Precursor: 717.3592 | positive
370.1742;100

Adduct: [2M+Na]+
Neutral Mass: 347.1845
Formula: C18H25N3O4
Instrument: Bruker timsTOF Pro 2
Collision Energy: 20 eV
Ccs: 267.2
